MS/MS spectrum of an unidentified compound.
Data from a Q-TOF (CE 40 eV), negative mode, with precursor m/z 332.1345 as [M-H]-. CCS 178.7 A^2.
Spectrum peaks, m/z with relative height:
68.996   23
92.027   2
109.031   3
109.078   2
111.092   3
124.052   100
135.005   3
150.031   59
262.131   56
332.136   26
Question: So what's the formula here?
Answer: C13H18F3N5O2
Question: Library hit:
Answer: N-(2-methoxypyrimidin-4-yl)-4-(1,1,1-trifluoropropan-2-yl)piperazine-1-carboxamide
Question: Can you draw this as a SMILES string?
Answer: COc1nccc(NC(=O)N2CCN(C(C)C(F)(F)F)CC2)n1
